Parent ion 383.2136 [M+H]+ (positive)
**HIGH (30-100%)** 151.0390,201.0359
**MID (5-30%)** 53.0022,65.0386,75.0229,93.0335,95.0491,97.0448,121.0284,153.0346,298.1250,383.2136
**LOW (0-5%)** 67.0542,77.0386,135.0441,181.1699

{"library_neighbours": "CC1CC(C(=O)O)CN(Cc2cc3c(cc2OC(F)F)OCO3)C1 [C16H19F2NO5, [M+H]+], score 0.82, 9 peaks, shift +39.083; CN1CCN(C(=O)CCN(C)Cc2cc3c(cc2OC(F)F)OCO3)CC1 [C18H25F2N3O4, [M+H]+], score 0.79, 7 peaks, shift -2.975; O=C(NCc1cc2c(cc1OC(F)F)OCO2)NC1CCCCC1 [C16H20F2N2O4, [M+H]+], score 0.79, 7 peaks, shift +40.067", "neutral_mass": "382.2068", "formula": "C20H28F2N2O3", "fragments": "201.0359 C9H7F2O3+, 153.0346 C8H6FO2+, 151.0390 C8H7O3+", "rdbe": "7", "groups": "secondary amine, tertiary amine, benzene ring, piperidine", "smiles": "FC(F)Oc1cc2c(cc1CNC1CCC(N3CCCCC3)CC1)OCO2", "instrument": "Orbitrap ID-X, MSn scans merged into one pseudo-MS2", "collision_energy": "merged NCE 20/30/40/60"}
